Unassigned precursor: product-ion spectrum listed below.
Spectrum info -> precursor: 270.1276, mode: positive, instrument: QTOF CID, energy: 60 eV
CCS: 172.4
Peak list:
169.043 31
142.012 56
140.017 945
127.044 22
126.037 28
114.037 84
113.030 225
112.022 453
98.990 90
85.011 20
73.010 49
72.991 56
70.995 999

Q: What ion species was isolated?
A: [M+H]+
Q: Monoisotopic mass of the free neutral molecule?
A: 269.1198
Q: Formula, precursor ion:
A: C12H20N3O2S+
Q: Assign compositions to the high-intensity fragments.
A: 169.043 C7H9N2OS+; 140.017 C6H6NOS+; 114.037 C5H8NS+; 113.030 C5H7NS+; 112.022 C5H6NS+
Q: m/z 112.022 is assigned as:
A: C5H6NS+
Q: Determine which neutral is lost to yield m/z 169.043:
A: C5H11NO
Q: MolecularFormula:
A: C12H19N3O2S
Q: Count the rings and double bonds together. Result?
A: 5
Q: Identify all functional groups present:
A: amide, thiazole
Q: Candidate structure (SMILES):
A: Cc1nc(C)c(C(=O)NCC(=O)NC(C)(C)C)s1
